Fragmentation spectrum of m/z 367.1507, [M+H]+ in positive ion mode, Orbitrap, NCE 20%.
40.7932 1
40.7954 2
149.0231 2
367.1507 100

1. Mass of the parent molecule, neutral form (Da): 366.1440
2. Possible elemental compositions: C13H19ClN10O (+0.7 ppm), C23H20F2O2 (+0.8 ppm), C18H18N6O3 (-1.7 ppm), C16H27ClO7 (-3.0 ppm); 52 CHNOPSFCl formulas within 5 ppm
3. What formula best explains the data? C18H18N6O3
4. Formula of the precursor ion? C18H19N6O3+
5. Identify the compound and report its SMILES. Cc1nnc2ccc(N3CCN(C(=O)c4ccc5c(c4)OCO5)CC3)nn12
